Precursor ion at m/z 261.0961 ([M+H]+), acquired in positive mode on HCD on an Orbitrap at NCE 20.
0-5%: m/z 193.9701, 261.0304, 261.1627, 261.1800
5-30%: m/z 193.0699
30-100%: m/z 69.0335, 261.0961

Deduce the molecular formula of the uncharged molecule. C10H11F3N4O. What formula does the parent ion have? C10H12F3N4O+. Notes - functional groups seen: amide; trifluoromethyl. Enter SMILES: O=C(C1CC1)N1CCn2c(nnc2C(F)(F)F)C1.
